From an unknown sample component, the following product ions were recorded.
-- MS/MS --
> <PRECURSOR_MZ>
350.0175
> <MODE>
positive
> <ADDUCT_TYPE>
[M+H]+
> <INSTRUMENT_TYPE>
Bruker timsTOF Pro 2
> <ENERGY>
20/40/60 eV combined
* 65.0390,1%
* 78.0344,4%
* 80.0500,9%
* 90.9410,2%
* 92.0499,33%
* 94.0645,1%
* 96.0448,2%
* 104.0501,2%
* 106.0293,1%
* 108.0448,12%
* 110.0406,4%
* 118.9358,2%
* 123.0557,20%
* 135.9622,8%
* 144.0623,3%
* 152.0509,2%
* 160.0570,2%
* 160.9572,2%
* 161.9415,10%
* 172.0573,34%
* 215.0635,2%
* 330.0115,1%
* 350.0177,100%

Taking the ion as [M+H]+, the neutral mass is 350.0175 - 1.0073 = 349.0102 Da.
The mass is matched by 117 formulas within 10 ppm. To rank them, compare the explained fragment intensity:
C12H10ClF2N3O3S +0.8 ppm, 100%
C14H14Cl2FNO2S -1.2 ppm, 100%
C11H10F2N3O4PS +1.3 ppm, 100%
C8H11F3N3O5PS -2.0 ppm, 100%
Explained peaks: C12H10ClF2N3O3S ties C14H14Cl2FNO2S. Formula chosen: C12H10ClF2N3O3S (+0.8 ppm, RDBE 8).
Going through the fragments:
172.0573 C8H8F2NO+, loss of C4H3ClN2O2S
161.9415 C4HClNO2S+, loss of C8H10F2N2O
123.0557 C6H7N2O+, loss of C6H4ClF2NO2S
108.0448 C6H6NO+, loss of C6H5ClF2N2O2S
92.0499 C6H6N+, loss of C6H5ClF2N2O3S
The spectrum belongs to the C12H10ClF2N3O3S compound O=C(NCc1cccnc1OCC(F)F)c1snc(O)c1Cl.
